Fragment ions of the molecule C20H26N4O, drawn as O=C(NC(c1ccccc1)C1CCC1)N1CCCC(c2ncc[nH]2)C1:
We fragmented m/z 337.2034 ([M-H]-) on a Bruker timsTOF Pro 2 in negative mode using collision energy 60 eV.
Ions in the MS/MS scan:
STRONG [30-100%]:
150.104
MEDIUM [5-30%]:
148.089, 93.046
WEAK [0-5%]:
81.046
